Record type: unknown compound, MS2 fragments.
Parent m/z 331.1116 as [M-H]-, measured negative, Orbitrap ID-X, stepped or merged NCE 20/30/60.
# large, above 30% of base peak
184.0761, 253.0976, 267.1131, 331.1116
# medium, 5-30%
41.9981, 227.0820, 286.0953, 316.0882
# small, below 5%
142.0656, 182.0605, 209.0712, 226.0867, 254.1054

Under [M-H]-, neutral M equals 331.1116 + 1.0073 = 332.1189 Da.
Filtering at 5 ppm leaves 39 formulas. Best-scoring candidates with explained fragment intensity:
C17H20N2O3S -1.8 ppm, 95%
C8H22FN6O3PS -2.1 ppm, 95%
C10H17FN8O2S +2.9 ppm, 72%
C8H19F2N6O4P +4.6 ppm, 90%
C17H17FN2O4 +4.9 ppm, 90%
Tie-break: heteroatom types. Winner C17H20N2O3S (-1.8 ppm, RDBE 9); runner-up C8H22FN6O3PS needs more element kinds.
Observed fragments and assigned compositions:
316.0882 C16H16N2O3S-, loss of a methyl radical (CH3)
267.1131 C16H15N2O2-, loss of CH4OS
254.1054 C15H14N2O2-, loss of C2H5OS
253.0976 C15H13N2O2-, loss of C2H6OS
227.0820 C13H11N2O2-, loss of C4H8OS
184.0761 C12H10NO-, loss of C5H9NO2S
41.9981 CNO-, loss of C16H19NO2S; cyanate
Our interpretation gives N-(1-methanesulfinylpropan-2-yl)-6-methyl-2-oxo-5-phenyl-1,2-dihydropyridine-3-carboxamide (C17H20N2O3S): Cc1[nH]c(=O)c(C(=O)NC(C)C[S+](C)[O-])cc1-c1ccccc1
